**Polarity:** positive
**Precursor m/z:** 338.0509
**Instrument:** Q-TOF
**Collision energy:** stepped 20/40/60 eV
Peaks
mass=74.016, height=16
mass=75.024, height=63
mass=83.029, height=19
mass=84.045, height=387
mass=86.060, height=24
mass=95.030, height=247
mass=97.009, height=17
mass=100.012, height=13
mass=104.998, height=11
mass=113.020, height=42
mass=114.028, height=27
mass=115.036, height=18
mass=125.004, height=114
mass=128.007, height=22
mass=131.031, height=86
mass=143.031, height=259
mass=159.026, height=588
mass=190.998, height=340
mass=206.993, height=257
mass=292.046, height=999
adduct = [M+H]+
neutral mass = 337.0432
precursor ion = C12H14F2NO6S+
fragments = 292.046 C11H12F2NO4S+, 143.031 C7H5F2O+, 84.045 C4H6NO+
neutral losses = CH2O2 (formic acid (or H2O + CO)) to 292.046
formula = C12H13F2NO6S
rdbe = 6
groups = carboxylic acid; methoxy; sulfonamide; benzene ring; morpholine; aryl fluoride
smiles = Fc1cc(OC)c(F)cc1S(=O)(=O)N1CCOC(C(=O)O)C1
